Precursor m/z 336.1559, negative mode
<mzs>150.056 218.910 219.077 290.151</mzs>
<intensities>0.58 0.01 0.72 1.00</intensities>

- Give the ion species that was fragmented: [M+HCOO]-
- Predicted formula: C15H21N3O3
- Which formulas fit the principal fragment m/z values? 290.151 C15H20N3O3-; 219.077 C11H11N2O3-; 150.056 C8H8NO2-
- List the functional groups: amide, urea, benzene ring, pyrrolidine
- Resolved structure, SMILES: CC(=O)Nc1cccc(OCCNC(=O)N2CCCC2)c1
- Can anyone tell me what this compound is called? N-[2-(3-acetamidophenoxy)ethyl]pyrrolidine-1-carboxamide
- Instrument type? Bruker timsTOF Pro 2
- Collision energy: 20 eV
- Collision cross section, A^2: 179.6
